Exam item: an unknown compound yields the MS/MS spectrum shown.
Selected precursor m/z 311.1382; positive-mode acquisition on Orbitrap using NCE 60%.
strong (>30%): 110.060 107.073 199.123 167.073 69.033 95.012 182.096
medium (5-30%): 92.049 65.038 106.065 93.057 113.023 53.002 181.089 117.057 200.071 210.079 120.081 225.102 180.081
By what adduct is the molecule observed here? [M+H]+. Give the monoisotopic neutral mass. 310.1317. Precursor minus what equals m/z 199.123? C5H4O3. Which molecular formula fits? C18H18N2O3. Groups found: carboxylic acid; amide; benzene ring; pyridine. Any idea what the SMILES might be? Cc1ccc(Cc2ccccn2)cc1NC(=O)C1(C(=O)O)CC1.
